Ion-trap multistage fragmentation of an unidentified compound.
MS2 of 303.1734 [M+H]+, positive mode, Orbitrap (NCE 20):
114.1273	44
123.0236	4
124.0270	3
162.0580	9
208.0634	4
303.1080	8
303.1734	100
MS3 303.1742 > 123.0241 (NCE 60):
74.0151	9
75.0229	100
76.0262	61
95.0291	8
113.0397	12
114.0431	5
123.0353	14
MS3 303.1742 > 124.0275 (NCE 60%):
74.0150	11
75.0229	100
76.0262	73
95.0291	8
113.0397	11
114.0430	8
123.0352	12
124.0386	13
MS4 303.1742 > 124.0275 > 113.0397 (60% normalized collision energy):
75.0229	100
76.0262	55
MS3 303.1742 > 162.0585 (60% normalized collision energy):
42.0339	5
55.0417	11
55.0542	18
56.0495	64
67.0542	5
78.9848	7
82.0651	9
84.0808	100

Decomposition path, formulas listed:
C14H27N2O3S+ -(C8H15NO)-> C6H12NO2S+
Question: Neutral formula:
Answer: C14H26N2O3S
Question: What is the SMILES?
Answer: CC1CC(C)CN(C(=O)C2CCCN(S(C)(=O)=O)C2)C1
